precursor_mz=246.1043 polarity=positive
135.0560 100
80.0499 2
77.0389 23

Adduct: [M+H]+
Formula: C13H12FN3O
Precursor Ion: C13H13FN3O+
Fragments: 135.0560 C7H7N2O+; 77.0389 C6H5+
Smiles: [nH]1nc(C(=O)Nc2cccc(F)c2)cc1C1CC1
Name: 5-cyclopropyl-N-(3-fluorophenyl)-1H-pyrazole-3-carboxamide
Instrument: Bruker timsTOF Pro 2
Collision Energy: stepped 20/40/60 eV
Ccs: 156.1
